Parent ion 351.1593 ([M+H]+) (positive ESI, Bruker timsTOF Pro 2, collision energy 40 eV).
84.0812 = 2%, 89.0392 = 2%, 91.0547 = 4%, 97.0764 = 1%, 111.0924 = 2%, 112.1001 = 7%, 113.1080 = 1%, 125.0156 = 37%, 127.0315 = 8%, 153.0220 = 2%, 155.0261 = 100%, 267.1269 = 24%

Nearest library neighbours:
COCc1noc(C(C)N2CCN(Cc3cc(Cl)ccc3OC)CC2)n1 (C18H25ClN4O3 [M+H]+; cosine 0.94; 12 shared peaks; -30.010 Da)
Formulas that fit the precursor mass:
C15H19F5N4 (-2.8 ppm), C17H23ClN4O2 (+3.1 ppm), C14H23FN2O7 (+8.8 ppm); 66 CHNOPSFCl formulas within 10 ppm
Determine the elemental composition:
C17H23ClN4O2
Ion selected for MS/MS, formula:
C17H24ClN4O2+
Write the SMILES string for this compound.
COc1ccc(Cl)cc1CN1CCN(C(C)c2nc(C)no2)CC1
